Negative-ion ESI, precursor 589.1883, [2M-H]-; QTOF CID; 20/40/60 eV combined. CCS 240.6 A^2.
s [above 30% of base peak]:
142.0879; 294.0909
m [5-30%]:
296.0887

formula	C15H18ClNO3
fragments	294.0909 C15H17ClNO3-; 142.0879 C7H12NO2-
smiles	O=C(Cc1ccc(Cl)cc1)NC1(C(=O)O)CCCCC1
